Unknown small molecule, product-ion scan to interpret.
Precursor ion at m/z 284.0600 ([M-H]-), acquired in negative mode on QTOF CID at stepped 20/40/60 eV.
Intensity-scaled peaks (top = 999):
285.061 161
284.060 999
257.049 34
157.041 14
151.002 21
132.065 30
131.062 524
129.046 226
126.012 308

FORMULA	C15H12ClN3O
SMILES	O=C(Cc1c[nH]c2ncccc12)Nc1cccc(Cl)c1
